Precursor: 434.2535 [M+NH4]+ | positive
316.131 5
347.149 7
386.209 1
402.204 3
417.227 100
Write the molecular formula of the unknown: C24H32O6. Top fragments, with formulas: 417.227 C24H33O6+; 347.149 C19H23O6+; 316.131 C18H20O5+. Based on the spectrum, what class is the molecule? Tannins / Hydrolyzable tannins. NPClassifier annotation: Shikimates and Phenylpropanoids; Lignans. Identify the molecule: schisandrin A. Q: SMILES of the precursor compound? COc1cc2c(c(OC)c1OC)-c1c(cc(OC)c(OC)c1OC)CC(C)C(C)C2. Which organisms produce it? Schisandra chinensis, Schisandra rubriflora, Schisandra sphenanthera, Schisandra wilsoniana and 6 more. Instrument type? Orbitrap ID-X. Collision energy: 20% (normalized).
